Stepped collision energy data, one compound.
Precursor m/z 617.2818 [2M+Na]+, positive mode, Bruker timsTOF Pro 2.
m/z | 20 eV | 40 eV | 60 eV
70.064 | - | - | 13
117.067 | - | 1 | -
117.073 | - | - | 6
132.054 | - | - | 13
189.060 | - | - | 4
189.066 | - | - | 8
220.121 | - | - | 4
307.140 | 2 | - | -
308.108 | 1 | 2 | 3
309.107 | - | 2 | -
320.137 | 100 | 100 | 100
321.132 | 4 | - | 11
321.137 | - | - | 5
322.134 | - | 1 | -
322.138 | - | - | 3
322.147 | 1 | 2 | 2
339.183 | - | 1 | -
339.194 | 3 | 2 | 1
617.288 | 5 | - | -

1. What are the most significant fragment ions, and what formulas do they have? 320.137 C17H19N3NaO2+, 132.054 C7H6N3+, 70.064 C4H8N+
2. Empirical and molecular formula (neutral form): C17H19N3O2
3. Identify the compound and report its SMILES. Cc1nc(C2CCCN2C(=O)C2CCc3ccccc32)no1
